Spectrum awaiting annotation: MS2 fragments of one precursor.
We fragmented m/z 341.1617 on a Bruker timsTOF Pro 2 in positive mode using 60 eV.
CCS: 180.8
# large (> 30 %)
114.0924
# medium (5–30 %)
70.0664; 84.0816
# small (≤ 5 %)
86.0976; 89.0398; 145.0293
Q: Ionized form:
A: [M+H]+
Q: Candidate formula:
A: C18H20N4O3
Q: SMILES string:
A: O=C(Nc1ccn(CCN2CCOCC2)n1)c1coc2ccccc12
